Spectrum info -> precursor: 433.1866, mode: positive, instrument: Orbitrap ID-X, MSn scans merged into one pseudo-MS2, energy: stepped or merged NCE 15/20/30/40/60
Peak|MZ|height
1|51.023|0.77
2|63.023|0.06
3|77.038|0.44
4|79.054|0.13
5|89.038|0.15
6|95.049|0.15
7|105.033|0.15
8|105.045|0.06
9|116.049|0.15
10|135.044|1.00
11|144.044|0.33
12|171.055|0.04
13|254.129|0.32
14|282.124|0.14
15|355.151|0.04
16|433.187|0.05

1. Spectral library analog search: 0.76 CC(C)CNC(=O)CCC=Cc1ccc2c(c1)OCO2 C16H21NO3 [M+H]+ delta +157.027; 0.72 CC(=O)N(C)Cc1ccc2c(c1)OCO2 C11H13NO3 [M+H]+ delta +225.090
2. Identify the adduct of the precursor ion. [M+H]+
3. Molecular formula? C24H24N4O4
4. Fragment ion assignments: 144.044 C9H6NO+, 135.044 C8H7O2+, 77.038 C6H5+
5. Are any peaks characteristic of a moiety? 135.044 = methylenedioxybenzyl or methoxybenzoyl; 77.038 = phenyl
6. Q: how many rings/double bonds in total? 15
7. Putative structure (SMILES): CC(C)Cc1nnc(-c2cc3ccccc3n2CC(=O)NCc2ccc3c(c2)OCO3)o1
